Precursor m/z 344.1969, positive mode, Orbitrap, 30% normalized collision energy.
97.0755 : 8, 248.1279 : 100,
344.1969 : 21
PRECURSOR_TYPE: [M+H]+. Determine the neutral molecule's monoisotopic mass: 343.1896. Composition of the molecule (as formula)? C19H25N3O3. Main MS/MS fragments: 248.1279 C14H18NO3+; 97.0755 C5H9N2+. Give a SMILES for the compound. COC(=O)C1=C(C)NC2=C(C(=O)CC(C)(C)C2)C1c1cnn(C)c1C.
